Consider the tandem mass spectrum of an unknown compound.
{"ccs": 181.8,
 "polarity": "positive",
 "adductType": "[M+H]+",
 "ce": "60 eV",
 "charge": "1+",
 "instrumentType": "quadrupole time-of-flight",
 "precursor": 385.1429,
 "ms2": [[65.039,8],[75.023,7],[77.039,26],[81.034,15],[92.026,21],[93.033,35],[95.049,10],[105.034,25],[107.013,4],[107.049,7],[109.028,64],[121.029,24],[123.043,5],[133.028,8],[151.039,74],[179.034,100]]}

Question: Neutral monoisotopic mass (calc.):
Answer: 384.1355
Question: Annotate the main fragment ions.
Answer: 179.034 C9H7O4+, 151.039 C8H7O3+, 93.033 C6H5O+
Question: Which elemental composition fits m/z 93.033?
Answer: C6H5O+
Question: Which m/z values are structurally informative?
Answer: 105.034 = benzoyl, 77.039 = phenyl
Question: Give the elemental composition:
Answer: C17H24N2O6S
Question: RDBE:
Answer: 7
Question: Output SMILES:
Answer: CCS(=O)(=O)N(C)C1CCN(C(=O)c2cccc(OCC(=O)O)c2)CC1
